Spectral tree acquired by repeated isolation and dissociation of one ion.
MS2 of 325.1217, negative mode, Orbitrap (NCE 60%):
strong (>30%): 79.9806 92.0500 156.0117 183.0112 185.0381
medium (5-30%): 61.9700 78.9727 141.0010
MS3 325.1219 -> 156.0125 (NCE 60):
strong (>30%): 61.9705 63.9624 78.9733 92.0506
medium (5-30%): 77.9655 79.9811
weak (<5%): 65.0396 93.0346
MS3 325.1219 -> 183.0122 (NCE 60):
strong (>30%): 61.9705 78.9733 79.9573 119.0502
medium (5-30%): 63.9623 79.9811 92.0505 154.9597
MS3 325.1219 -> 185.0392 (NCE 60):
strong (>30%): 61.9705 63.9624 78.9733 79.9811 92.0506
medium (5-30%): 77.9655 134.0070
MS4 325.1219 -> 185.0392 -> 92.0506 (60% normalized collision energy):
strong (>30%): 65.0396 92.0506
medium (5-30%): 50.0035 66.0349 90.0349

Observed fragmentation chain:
C15H21N2O4S- -(C9H15NO2)-> C6H6NO2S-
C15H21N2O4S- -(C7H14N2O)-> C8H7O3S-
C15H21N2O4S- -(C8H12O2)-> C7H9N2O2S- -(CH3NO2S)-> C6H6N-
Q: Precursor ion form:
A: [M-H]-
Q: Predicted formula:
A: C15H22N2O4S
Q: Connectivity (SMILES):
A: NS(=O)(=O)c1ccccc1CNC(=O)C(O)C1CCCCC1
